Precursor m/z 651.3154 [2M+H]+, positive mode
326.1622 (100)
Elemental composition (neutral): C17H19N5O2. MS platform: Bruker timsTOF Pro 2. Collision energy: 20 eV. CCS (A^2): 241.0.
